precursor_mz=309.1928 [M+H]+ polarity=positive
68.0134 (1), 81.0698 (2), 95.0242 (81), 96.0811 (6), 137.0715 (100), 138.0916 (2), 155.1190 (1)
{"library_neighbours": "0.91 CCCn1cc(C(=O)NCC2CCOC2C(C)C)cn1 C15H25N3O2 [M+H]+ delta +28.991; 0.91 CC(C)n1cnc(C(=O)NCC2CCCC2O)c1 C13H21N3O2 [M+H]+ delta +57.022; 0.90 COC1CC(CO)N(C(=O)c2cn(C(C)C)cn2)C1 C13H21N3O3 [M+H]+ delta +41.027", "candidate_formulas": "C15H24N4O3 (+2.2 ppm), C15H24F4N2 (-6.6 ppm), C15H27ClF2N2 (+7.9 ppm); 14 CHNOPSFCl formulas within 10 ppm", "formula": "C15H24N4O3", "name": "2-{3-hydroxy-1-[1-(propan-2-yl)-1H-imidazole-4-carbonyl]piperidin-3-yl}-N-methylacetamide", "smiles": "CNC(=O)CC1(O)CCCN(C(=O)c2cn(C(C)C)cn2)C1", "instrument": "Bruker timsTOF Pro 2", "collision_energy": "40 eV", "ccs": "172.7"}
